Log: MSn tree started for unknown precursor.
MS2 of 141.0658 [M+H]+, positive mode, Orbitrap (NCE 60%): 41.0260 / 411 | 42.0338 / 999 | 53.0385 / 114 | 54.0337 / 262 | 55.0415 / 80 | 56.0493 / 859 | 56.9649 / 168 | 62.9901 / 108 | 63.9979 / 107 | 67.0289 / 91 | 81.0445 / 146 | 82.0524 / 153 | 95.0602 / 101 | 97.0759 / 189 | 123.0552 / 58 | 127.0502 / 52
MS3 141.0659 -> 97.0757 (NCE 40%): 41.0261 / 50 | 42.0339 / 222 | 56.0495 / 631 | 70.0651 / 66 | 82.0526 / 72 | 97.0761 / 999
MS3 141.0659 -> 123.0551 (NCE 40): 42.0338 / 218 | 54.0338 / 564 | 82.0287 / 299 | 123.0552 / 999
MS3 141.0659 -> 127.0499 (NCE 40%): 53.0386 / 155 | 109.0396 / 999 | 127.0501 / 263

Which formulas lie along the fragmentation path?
C6H9N2O2+ -(CO2)-> C5H9N2+
C6H9N2O2+ -(H2O)-> C6H7N2O+
C6H9N2O2+ -(CH2)-> C5H7N2O2+
Q: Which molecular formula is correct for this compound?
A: C6H8N2O2
Q: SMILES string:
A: c1(C)cc(C(=O)O)n(C)n1
Q: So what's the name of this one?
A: 1,3-Dimethyl-1H-pyrazole-5-carboxylic acid
